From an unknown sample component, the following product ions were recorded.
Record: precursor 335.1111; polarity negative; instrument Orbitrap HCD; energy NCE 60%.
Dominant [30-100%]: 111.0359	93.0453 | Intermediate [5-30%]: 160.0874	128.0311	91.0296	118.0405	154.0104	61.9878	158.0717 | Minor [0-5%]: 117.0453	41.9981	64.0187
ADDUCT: [M-H]-
FORMULA: C16H15F3N4O
SMILES: O=C(Nc1cc(F)cc(F)c1)N1CCN(c2ncccc2F)CC1
